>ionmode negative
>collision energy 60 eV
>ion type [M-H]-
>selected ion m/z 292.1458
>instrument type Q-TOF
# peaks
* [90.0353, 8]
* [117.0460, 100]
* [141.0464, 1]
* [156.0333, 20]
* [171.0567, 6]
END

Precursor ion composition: C18H18N3O-
Annotate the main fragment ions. 171.0567 C10H7N2O-; 156.0333 C9H4N2O-; 117.0460 C7H5N2-; 90.0353 C6H4N-
Q: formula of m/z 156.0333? C9H4N2O-
Single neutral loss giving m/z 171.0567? C8H11N
Neutral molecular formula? C18H19N3O
Total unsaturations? 11
Structure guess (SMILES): Cc1cccc(NC(C)C(=O)Nc2cccc(C#N)c2)c1C
Which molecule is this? N-(3-cyanophenyl)-2-[(2,3-dimethylphenyl)amino]propanamide
